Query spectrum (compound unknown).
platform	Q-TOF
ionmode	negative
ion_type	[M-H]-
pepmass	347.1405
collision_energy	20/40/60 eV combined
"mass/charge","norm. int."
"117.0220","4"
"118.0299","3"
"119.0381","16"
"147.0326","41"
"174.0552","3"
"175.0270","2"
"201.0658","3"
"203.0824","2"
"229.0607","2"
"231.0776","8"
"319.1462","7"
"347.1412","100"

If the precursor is [M-H]-, then M = 347.1405 + 1.0073 = 348.1478 Da.
69 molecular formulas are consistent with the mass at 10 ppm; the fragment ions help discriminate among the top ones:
C14H20N8OS -0.9 ppm, 100%
C21H20N2O3 +1.1 ppm, 100%
C18H21FN2O4 -2.2 ppm, 100%
C11H18F2N8O3 +2.3 ppm, 100%
Candidate C21H20N2O3 preferred (+1.1 ppm, RDBE 13); candidates such as C14H20N8OS achieve the same coverage only with more heteroatom kinds.
Given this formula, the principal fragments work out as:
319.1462 C20H19N2O2-, loss of carbon monoxide (CO)
231.0776 C12H11N2O3-, loss of C9H8
147.0326 C8H5NO2-, loss of C13H14NO
119.0381 C7H5NO-, loss of C14H14NO2
118.0299 C7H4NO-, loss of C14H15NO2
117.0220 C7H3NO-, loss of C14H16NO2
Possible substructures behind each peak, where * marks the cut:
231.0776 *N(C(=O)c1ccc2c(c1)NC(=O)CO2)C1CC1
147.0326 *c1ccc2c(c1)NC(=O)CO2
What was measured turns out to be O=C1COc2ccc(C(=O)N(C3CC3)C3CCc4ccccc43)cc2N1, i.e. C21H20N2O3.
Mirror-image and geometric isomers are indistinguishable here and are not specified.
